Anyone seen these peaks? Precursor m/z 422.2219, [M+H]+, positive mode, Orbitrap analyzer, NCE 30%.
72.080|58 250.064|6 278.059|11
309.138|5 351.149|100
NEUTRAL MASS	421.2148
FORMULA	C20H31N5O3S
FRAGMENTS	351.149 C16H23N4O3S+, 309.138 C14H21N4O2S+, 278.059 C12H12N3O3S+, 250.064 C11H12N3O2S+, 72.080 C4H10N+
NEUTRAL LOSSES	C4H9N (pyrrolidine) to 351.149
CLASS	Organonitrogen compounds / N-arylamides
GROUPS	amide, piperidine, pyrrolidine, thiazole
SMILES	CCCCNC(=O)C1CCN(c2nc(NC(C)=O)c(C(=O)N3CCCC3)s2)CC1
NAME	N-BUTYL-1-[4-ACETAMIDO-5-(PYRROLIDINE-1-CARBONYL)-1,3-THIAZOL-2-YL]PIPERIDINE-4-CARBOXAMIDE
